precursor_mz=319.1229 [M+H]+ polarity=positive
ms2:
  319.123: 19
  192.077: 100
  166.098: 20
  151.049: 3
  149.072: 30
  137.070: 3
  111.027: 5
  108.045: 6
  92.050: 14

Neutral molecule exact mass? 318.1150
Determine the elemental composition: C15H18N4O2S
Proposed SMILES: Cn1cnc2c(c1=O)CCN(C(=O)NCCc1ccsc1)C2
Instrument: Bruker timsTOF Pro 2
Which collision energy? 20/40/60 eV combined
CCS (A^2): 173.9
